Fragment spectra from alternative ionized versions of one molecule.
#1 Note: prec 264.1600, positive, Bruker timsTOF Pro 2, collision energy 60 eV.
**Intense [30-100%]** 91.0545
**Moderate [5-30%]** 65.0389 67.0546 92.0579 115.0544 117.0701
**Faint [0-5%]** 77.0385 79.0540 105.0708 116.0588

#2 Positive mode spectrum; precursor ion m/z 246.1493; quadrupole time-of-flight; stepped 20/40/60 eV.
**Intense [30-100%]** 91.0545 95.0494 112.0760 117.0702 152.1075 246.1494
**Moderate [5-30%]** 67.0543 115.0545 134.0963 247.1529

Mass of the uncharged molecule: 263.1527 from 264.1600 as [M+H]+, 263.1526 from 246.1493 as [M+H-H2O]+.
FORMULA: C15H21NO3
FRAGMENTS: from the [M+H-H2O]+ precursor, 152.1075 C9H14NO+, 117.0702 C9H9+, 112.0760 C6H10NO+, 95.0494 C6H7O+, 91.0545 C7H7+
SMILES: C(=O)(NC(CO)Cc1ccccc1)C1CC(C)(O)C1
